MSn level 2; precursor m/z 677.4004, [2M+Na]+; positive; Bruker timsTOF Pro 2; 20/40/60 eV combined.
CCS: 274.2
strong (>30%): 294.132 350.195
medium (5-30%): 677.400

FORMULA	C17H29NO5
NAME	rac-tert-butyl (2R,3R,6S)-1-(1,4-dioxane-2-carbonyl)-2,6-dimethylpiperidine-3-carboxylate
SMILES	CC1CCC(C(=O)OC(C)(C)C)C(C)N1C(=O)C1COCCO1
